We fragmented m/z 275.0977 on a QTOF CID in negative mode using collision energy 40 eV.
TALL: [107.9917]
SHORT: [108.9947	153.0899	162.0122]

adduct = [M-H]-
formula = C13H16N4OS
smiles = CC(C)(C)Cc1nnc(NCc2cc(C#N)cs2)o1
